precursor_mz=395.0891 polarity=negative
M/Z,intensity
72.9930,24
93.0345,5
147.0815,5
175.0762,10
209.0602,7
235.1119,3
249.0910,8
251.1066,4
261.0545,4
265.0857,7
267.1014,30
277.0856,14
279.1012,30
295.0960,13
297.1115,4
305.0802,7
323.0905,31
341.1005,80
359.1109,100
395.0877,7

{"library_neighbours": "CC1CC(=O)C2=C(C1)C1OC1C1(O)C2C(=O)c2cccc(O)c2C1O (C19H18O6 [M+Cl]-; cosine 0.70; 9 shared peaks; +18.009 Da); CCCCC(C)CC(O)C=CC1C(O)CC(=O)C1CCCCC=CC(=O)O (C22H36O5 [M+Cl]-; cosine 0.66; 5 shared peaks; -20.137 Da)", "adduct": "[M+Cl]-", "neutral_mass": "360.1209", "candidate_formulas": "C13H27ClFN2O2PS (-1.8 ppm), C13H13FN10O2 (-2.8 ppm), C19H20O7 (-3.3 ppm), C14H24Cl2F2N2O2 (+3.9 ppm); 51 CHNOPSFCl formulas within 5 ppm", "formula": "C19H20O7", "fragments": "359.1109 C19H19O7-; 341.1005 C19H17O6-; 175.0762 C11H11O2-", "class": "Benzenoids > Tetralins", "smiles": "CC1CC(=O)C2C(O)(C1)CC(O)C13OC21C(=O)c1cccc(O)c1C3O", "instrument": "Orbitrap ID-X, MSn scans merged into one pseudo-MS2", "collision_energy": "NCE 15/20/40/60 merged"}
